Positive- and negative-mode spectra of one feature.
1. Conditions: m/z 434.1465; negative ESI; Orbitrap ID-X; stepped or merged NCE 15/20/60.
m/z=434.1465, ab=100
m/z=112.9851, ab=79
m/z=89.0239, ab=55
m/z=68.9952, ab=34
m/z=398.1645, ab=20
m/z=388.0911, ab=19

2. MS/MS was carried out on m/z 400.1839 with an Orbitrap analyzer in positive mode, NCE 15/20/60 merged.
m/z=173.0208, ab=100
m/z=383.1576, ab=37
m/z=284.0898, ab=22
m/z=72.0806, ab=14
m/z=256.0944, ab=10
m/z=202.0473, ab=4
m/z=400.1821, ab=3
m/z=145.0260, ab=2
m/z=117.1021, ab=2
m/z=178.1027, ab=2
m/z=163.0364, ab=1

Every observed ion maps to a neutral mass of 399.1771 from 434.1465 as [M+Cl]-, 399.1766 from 400.1839 as [M+H]+.
FORMULA	C19H24F3N3O3
FRAGMENTS	from the [M+Cl]- precursor, 68.9952 CF3-
SMILES	CC(C)N(CC(N)=O)C(=O)C1CCN(C(=O)c2ccc(C(F)(F)F)cc2)CC1
